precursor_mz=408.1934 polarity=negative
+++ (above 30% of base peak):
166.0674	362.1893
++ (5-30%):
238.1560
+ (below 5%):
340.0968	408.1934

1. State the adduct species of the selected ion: [M+HCOO]-
2. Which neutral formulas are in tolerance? C22H25N3O2 (+1.4 ppm), C19H26FN3O3 (-1.7 ppm), C15H30FN5S2 (+7.0 ppm); 44 CHNOPSFCl formulas within 10 ppm
3. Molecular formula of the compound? C19H26FN3O3
4. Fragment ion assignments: 362.1893 C19H25FN3O3-; 238.1560 C12H20N3O2-; 166.0674 C9H9FNO-
5. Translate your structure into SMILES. O=C(NC1CCOC1C1CCNCC1)N1CCOc2cc(F)ccc2C1
6. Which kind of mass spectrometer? Bruker timsTOF Pro 2
7. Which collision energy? 20 eV
8. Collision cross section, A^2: 193.9
